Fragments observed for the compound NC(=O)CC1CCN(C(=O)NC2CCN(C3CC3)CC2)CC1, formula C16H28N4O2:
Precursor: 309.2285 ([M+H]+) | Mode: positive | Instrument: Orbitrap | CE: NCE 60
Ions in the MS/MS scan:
m/z 55.0540(44) 70.0648(42) 81.0696(35) 82.0648(70) 84.0805(24) 96.0805(26) 122.0962(19) 124.1118(100) 126.0911(46) 136.0867(22) 162.1025(19) 167.1179(80).
